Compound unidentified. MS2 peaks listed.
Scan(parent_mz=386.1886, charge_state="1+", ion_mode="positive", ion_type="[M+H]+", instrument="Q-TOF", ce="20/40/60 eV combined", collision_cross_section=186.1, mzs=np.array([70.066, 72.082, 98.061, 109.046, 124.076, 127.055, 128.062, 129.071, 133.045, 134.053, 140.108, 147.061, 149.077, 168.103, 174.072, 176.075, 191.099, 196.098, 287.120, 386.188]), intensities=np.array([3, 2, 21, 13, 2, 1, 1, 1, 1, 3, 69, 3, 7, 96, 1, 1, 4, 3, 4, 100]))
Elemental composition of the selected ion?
C21H25FN3O3+
List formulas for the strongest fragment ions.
287.120 C16H16FN2O2+, 191.099 C11H12FN2+, 149.077 C10H10F+, 140.108 C8H14NO+, 134.053 C9H7F+, 109.046 C7H6F+, 98.061 C5H8NO+, 70.066 C4H8N+
Give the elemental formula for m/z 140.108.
C8H14NO+
What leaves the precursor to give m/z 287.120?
C5H9NO
Neutral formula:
C21H24FN3O3
Translate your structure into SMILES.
Cc1ccc(F)cc1C1(c2noc(C3CCC(C(=O)N4CCCC4)O3)n2)CC1
What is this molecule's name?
3-[1-(5-fluoro-2-methylphenyl)cyclopropyl]-5-[(2S,5R)-5-(pyrrolidine-1-carbonyl)oxolan-2-yl]-1,2,4-oxadiazole
